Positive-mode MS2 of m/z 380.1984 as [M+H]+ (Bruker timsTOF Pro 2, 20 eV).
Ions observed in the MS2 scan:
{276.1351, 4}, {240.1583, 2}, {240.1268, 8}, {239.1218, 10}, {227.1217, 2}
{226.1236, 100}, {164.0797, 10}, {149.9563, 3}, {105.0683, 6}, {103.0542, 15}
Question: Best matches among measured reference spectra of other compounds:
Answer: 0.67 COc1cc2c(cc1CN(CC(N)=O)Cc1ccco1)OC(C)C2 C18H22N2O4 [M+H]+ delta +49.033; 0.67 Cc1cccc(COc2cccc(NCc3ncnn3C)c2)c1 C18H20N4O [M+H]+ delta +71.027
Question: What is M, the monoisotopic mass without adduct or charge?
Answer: 379.1896
Question: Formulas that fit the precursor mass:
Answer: C10H28F2N7O4P (+0.7 ppm), C14H30ClN7OS (-2.6 ppm), C22H25N3O3 (+4.0 ppm), C13H28F3N3O6 (-5.0 ppm), C16H26N7O2P (+6.8 ppm); 58 CHNOPSFCl formulas within 10 ppm
Question: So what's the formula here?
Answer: C22H25N3O3
Question: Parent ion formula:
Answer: C22H26N3O3+
Question: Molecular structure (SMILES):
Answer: CC(Oc1ccccc1NCc1noc(C2CCOCC2)n1)c1ccccc1
